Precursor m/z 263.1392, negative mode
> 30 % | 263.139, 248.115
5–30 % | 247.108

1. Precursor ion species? [M-H]-
2. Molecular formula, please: C14H20N2O3
3. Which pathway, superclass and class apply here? Alkaloids / Ornithine alkaloids
4. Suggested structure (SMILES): COc1cc(C=CC(=O)NCCCCN)ccc1O
5. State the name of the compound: Feruloylputrescine
6. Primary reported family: Solanaceae
7. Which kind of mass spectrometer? Orbitrap ID-X
8. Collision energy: NCE 20%
